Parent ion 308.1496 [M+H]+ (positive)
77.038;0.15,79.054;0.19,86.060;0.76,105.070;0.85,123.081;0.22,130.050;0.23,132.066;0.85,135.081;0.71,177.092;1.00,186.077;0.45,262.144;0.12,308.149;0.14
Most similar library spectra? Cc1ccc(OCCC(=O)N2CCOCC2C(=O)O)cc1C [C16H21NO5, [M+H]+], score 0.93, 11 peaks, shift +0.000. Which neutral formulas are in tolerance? C16H21NO5 (+1.1 ppm), C9H18FN7O4 (+6.2 ppm), C9H21F4N5S (-9.9 ppm); 26 CHNOPSFCl formulas within 10 ppm. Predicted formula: C16H21NO5. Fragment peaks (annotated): 177.092 C11H13O2+; 132.066 C5H10NO3+; 105.070 C8H9+. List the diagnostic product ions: 77.038 = phenyl. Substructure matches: carboxylic acid, amide, benzene ring, morpholine. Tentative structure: OC(=O)C1COCCN1C(=O)CCOc1cc(C)cc(C)c1. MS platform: Bruker timsTOF Pro 2. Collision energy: 20/40/60 eV combined. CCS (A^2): 177.6.
